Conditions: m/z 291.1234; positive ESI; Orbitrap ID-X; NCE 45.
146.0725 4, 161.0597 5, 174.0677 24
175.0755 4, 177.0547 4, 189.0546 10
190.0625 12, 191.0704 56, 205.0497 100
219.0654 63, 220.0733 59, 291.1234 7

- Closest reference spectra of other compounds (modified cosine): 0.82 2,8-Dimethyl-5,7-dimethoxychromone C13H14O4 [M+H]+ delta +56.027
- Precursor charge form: [M+H]+
- Which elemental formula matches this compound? C16H18O5
- MS2 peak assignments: 220.0733 C12H12O4+, 219.0654 C12H11O4+, 205.0497 C11H9O4+, 191.0704 C11H11O3+, 190.0625 C11H10O3+, 189.0546 C11H9O3+, 174.0677 C11H10O2+, 161.0597 C10H9O2+
- Which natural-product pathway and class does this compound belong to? Shikimates and Phenylpropanoids / Coumarins
- Output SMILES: C=C(C)C(O)Cc1c(OC)cc2oc(=O)ccc2c1OC
- Name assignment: (-)-Toddanol
- Which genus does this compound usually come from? Toddalia
